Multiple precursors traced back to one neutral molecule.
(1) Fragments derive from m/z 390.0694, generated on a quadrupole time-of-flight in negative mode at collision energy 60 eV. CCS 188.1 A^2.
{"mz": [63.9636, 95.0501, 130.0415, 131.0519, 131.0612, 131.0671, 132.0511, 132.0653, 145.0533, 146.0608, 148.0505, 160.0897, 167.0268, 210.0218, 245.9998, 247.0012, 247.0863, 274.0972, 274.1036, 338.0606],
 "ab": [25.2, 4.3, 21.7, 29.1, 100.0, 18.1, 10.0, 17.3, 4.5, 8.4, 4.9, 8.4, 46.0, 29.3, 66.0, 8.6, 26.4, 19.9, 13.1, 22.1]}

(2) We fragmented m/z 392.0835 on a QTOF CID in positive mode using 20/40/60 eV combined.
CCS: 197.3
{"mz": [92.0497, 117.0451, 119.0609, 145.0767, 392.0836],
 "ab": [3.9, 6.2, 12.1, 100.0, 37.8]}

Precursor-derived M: 391.0767 from 390.0694 as [M-H]-, 391.0762 from 392.0835 as [M+H]+.
State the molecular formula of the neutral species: C18H18ClN3O3S
Main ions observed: from the [M+H]+ precursor, 145.0767 C9H9N2+; 119.0609 C7H7N2+; 117.0451 C7H5N2+
Write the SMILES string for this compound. Cc1cccc2nc(CNS(=O)(=O)c3cc(Cl)c4c(c3)CC(C)O4)cn12
